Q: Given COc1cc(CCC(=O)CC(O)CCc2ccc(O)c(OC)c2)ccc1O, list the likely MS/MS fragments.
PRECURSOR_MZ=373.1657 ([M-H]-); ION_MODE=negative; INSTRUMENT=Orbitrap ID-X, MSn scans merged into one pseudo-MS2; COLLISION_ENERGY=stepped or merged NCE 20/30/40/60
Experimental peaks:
41.003 206
43.019 797
121.029 158
164.048 159
165.056 123
179.071 999
193.087 137
373.164 136
